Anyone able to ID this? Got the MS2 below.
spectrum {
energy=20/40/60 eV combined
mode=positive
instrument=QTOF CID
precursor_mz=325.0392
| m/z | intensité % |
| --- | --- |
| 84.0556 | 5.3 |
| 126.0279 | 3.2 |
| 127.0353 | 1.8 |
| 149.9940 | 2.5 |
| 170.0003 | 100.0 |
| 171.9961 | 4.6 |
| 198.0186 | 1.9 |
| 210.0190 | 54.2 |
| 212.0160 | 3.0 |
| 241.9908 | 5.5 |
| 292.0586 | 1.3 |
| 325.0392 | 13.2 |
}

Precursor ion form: [M+H]+
What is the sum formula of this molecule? C13H10F2N4S2
Detected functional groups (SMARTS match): thioether; benzene ring; thiazole; aryl fluoride
Assigned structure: Cn1cnnc1SCc1nc(-c2c(F)cccc2F)cs1
